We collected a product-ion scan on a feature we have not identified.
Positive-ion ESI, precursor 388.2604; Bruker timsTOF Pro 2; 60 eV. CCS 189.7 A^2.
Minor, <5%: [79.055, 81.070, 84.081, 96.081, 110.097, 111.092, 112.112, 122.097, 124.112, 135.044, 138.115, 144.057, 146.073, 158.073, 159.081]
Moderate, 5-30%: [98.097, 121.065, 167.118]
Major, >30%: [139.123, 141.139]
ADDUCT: [M+H]+
NEUTRAL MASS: 387.2522
PRECURSOR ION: C22H34N3O3+
FRAGMENTS: 167.118 C9H15N2O+; 141.139 C8H17N2+; 139.123 C8H15N2+; 124.112 C8H14N+; 121.065 C8H9O+; 98.097 C6H12N+; 96.081 C6H10N+; 84.081 C5H10N+
DIAGNOSTIC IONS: 84.081 = tetrahydropyridinium (piperidine type)
FORMULA: C22H33N3O3
RDBE: 8
GROUPS: methoxy, tertiary amine, urea, benzene ring, piperidine, piperazine
SMILES: COc1ccc(C2(CNC(=O)N3CCN4CCCCC4C3)CCOCC2)cc1
